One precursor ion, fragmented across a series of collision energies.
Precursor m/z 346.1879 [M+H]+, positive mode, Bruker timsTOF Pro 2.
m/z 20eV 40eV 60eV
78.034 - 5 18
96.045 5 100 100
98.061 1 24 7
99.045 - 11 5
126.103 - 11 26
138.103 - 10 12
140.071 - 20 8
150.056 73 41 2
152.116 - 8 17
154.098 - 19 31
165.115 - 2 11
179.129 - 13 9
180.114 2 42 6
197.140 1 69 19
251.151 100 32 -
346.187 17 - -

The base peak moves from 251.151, C12H19N4O2+, at the lowest energy to 96.045, C5H6NO+, at the highest.
{"fragments": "251.151 C12H19N4O2+; 197.140 C9H17N4O+; 180.114 C9H14N3O+; 179.129 C9H15N4+; 165.115 C8H13N4+; 154.098 C7H12N3O+; 150.056 C8H8NO2+; 140.071 C7H10NO2+", "formula": "C17H23N5O3", "smiles": "CC(C)c1n[nH]c(C2CN(C(=O)CCn3ccccc3=O)CCO2)n1", "name": "1-(3-oxo-3-{2-[3-(propan-2-yl)-1H-1,2,4-triazol-5-yl]morpholin-4-yl}propyl)-1,2-dihydropyridin-2-one"}
